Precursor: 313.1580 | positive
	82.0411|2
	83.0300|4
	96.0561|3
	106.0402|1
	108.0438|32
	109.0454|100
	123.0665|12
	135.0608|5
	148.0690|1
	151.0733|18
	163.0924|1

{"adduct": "[M+H]+", "formula": "C16H17FN6", "precursor_ion": "C16H18FN6+", "fragments": "151.0733 C5H7N6+; 135.0608 C9H8F+; 109.0454 C7H6F+", "groups": "benzene ring; pyrimidine; aryl fluoride", "smiles": "c1(NCC2(c3cccc(F)c3)CCC2)ncnc2c1nnn2C", "name": "N-{[1-(3-fluorophenyl)cyclobutyl]methyl}-3-methyl-3H-[1,2,3]triazolo[4,5-d]pyrimidin-7-amine", "instrument": "Bruker timsTOF Pro 2", "collision_energy": "40 eV", "ccs": "168.1"}
